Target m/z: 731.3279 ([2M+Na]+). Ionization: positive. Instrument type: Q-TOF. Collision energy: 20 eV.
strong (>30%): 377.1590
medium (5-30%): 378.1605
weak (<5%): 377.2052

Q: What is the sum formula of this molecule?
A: C19H22N4O3
Q: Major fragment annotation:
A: 377.1590 C19H22N4NaO3+
